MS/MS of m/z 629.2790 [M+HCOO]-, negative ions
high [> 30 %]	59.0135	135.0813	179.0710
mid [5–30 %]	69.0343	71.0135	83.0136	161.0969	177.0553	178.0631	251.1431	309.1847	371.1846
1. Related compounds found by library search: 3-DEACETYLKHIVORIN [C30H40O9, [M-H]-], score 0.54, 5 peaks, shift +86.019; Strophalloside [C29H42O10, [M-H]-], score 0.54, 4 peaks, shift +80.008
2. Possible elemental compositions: C29H46ClF4O3P (-0.2 ppm), C27H46F2O9S (-3.9 ppm), C29H44O12 (-4.2 ppm), C25H49ClN4O5S2 (-4.3 ppm); 226 CHNOPSFCl formulas within 5 ppm
3. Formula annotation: C29H44O12
4. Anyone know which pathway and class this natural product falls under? Terpenoids; Steroids; Cardenolides
5. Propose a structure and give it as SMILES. CC1OC(OC2CC(O)C3(CO)C4C(O)CC5(C)C(C6=CC(=O)OC6)CCC5(O)C4CCC3(O)C2)C(O)C(O)C1O
6. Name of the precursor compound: ouabain
7. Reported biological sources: Strophanthus kombe, Strophanthus gratus, Acokanthera schimperi, Acokanthera oppositifolia
8. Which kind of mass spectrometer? Orbitrap ID-X
9. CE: 60% (normalized)
